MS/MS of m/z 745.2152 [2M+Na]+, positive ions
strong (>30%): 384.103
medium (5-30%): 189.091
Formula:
C19H17F2NO4
Substructure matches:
amide; phenol; benzene ring; aryl fluoride
Structural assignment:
C1CC1C(NC(=O)c1c(O)cc(F)cc1F)c1ccc2c(c1)OCCO2
Substance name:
N-[cyclopropyl(2,3-dihydro-1,4-benzodioxin-6-yl)methyl]-2,4-difluoro-6-hydroxybenzamide
Instrument:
Bruker timsTOF Pro 2
Which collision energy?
stepped 20/40/60 eV
Collision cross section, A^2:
249.0
